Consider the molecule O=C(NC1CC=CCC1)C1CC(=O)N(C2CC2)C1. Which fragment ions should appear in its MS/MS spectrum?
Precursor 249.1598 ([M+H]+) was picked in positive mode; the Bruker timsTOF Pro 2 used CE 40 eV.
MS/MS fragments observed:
70.066  67 [C4H8N+] | 77.039  16 [C6H5+] | 79.054  49 [C6H7+] | 81.070  100 [C6H9+] | 96.082  8 [C6H10N+] | 100.040  12 [C4H6NO2+] | 112.039  6 [C5H6NO2+] | 112.077  6 [C6H10NO+]
